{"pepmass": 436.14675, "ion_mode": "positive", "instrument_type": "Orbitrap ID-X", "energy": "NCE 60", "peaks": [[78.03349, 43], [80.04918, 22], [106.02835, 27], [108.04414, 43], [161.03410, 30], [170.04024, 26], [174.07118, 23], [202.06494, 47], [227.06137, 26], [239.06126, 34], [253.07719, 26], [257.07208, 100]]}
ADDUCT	[M+H]+
NEUTRAL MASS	435.1394
PRECURSOR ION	C24H20F2N3O3+
FRAGMENTS	257.07208 C14H10FN2O2+; 239.06126 C14H8FN2O+; 78.03349 C5H4N+
FORMULA	C24H19F2N3O3
RDBE	16
GROUPS	amide; benzene ring; pyridine; morpholine; aryl fluoride
SMILES	Cc1noc2nc(-c3ccc(F)cc3)cc(C(=O)N3CCOC(c4cccc(F)c4)C3)c12
NAME	2-(3-fluorophenyl)-4-[6-(4-fluorophenyl)-3-methyl-[1,2]oxazolo[5,4-b]pyridine-4-carbonyl]morpholine
